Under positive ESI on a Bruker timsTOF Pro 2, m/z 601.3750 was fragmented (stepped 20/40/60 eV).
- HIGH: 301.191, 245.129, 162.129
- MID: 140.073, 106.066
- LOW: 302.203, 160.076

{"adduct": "[2M+H]+", "formula": "C18H24N2O2", "fragments": "301.191 C18H25N2O2+, 245.129 C14H17N2O2+, 162.129 C11H16N+, 140.073 C7H10NO2+, 106.066 C7H8N+", "smiles": "C1(C(=O)NC2CC2)CC(=O)N(c2ccccc2C(C)CC)C1", "name": "1-[2-(butan-2-yl)phenyl]-N-cyclopropyl-5-oxopyrrolidine-3-carboxamide"}
